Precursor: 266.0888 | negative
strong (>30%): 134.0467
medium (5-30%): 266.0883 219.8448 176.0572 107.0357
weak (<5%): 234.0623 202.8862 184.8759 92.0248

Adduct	[M-H]-
Formula	C10H13N5O4
Rdbe	7
Class	Purine nucleosides
Np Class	Carbohydrates / Nucleosides
Smiles	Nc1ncnc2c1ncn2C1OC(CO)C(O)C1O
Reported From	Crocus sativus, Ophiocordyceps sinensis and others
Instrument	Orbitrap ID-X
Collision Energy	merged NCE 20/30/60
